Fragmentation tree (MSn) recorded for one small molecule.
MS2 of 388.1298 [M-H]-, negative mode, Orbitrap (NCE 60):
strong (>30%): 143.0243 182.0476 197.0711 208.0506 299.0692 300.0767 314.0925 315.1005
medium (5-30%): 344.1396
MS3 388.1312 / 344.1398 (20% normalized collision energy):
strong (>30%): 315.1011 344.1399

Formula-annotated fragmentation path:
C22H18N3O4-, minus CO2 gives C21H18N3O2-
1. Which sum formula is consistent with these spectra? C22H19N3O4
2. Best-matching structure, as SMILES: CCOc1ccc(-c2[nH]nc3nc(-c4cccc(OC)c4)cc(C(=O)O)c23)cc1
